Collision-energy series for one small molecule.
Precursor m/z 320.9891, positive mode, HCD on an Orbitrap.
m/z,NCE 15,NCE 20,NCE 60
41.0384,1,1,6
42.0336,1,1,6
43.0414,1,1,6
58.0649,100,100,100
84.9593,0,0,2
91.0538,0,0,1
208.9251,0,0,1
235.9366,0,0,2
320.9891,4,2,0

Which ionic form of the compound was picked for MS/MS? [M+H]+
What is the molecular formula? C10H10FIN2O
2D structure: O=C(Nc1ccc(I)cc1F)NC1CC1
